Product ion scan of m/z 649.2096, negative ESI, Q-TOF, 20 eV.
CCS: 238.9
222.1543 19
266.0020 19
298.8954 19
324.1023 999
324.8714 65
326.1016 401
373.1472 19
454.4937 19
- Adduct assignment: [2M-H]-
- Molecule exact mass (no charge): 325.1081
- Chemical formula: C16H20ClNO4
- Structure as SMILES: O=C(O)CCC1CCCN(C(=O)COc2ccc(Cl)cc2)C1
